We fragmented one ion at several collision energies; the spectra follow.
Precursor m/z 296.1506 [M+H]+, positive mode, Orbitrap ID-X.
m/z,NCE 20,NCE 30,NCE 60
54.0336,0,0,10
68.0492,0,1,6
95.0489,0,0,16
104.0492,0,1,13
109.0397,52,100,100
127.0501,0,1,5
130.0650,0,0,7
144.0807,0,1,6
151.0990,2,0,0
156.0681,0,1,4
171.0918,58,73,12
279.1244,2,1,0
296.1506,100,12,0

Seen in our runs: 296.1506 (C16H18N5O+) tops the low-energy scan, 109.0397 (C5H5N2O+) tops the high-energy scan.
FORMULA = C16H17N5O
SMILES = Cn1nccc1C(=O)NCCc1cnn(-c2ccccc2)c1
